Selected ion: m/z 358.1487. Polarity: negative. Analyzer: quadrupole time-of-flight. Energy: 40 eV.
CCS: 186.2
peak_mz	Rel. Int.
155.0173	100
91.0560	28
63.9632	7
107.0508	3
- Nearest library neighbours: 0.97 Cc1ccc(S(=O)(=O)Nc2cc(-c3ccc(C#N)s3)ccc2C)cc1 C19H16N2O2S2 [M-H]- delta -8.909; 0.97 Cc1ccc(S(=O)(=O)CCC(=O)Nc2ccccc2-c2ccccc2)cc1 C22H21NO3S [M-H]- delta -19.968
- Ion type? [M-H]-
- Monoisotopic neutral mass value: 359.1555
- Give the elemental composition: C20H25NO3S
- formula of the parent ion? C20H24NO3S-
- Can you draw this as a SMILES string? CCc1cccc(CC)c1NC(=O)CCS(=O)(=O)c1ccc(C)cc1
- Name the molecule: N-(2,6-diethylphenyl)-3-(4-methylbenzenesulfonyl)propanamide
